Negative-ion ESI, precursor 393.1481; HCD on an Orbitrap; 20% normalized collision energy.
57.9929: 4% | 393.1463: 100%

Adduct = [M-H]-
Formula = C20H19FN6O2
Precursor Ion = C20H18FN6O2-
Name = Nanatinostat
Smiles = O=C(NO)c1cnc(N2CC3C(C2)C3NCc2ccc3cc(F)ccc3n2)nc1
